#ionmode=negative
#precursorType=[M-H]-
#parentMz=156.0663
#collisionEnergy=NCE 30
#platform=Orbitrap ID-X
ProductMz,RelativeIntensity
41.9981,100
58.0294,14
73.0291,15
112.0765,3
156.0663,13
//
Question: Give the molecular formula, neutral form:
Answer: C7H11NO3
Question: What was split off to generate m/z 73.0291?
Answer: C4H5NO
Question: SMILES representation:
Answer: CC(C(=O)O)C1CCC(=O)N1
